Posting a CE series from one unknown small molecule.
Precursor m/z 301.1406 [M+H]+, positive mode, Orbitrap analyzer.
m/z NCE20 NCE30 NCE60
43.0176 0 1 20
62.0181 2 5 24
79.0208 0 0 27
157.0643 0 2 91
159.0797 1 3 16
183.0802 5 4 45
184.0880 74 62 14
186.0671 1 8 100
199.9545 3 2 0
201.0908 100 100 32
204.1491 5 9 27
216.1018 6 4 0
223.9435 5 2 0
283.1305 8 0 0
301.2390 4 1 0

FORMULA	C14H16N6O2
SMILES	CC(O)c1ccc(-c2ccc(CNn3nnnc3N)o2)cc1
